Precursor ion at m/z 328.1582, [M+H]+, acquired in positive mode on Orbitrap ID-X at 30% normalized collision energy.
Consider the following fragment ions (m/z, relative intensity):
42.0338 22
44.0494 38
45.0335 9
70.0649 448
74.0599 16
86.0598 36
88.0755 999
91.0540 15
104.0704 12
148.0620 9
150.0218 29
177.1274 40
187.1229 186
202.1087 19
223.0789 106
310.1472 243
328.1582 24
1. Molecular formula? C16H25NO4S
2. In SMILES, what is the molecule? O=S(=O)(c1ccc(C2CCCCC2)cc1)N(CCO)CCO
